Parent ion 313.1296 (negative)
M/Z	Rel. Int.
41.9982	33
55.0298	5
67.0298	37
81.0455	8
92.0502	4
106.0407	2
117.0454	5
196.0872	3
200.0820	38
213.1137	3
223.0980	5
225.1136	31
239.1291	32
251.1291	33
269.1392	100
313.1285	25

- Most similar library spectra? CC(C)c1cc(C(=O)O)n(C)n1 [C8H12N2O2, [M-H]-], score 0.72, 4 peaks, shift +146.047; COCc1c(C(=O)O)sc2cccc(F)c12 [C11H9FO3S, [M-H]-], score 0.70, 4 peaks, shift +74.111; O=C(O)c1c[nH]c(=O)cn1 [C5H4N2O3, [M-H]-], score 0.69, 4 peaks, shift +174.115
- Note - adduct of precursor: [M-H]-
- What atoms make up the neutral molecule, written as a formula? C16H18N4O3
- Elemental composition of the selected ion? C16H17N4O3-
- Which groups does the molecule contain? carboxylic acid; aniline nitrogen; benzene ring; morpholine; pyrimidine
- Can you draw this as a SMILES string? C(=O)(O)c1ccccc1Nc1cc(C)nc(N2CCOCC2)n1
- Instrument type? Orbitrap ID-X, MSn scans merged into one pseudo-MS2
- CE: stepped or merged NCE 20/30/40/60
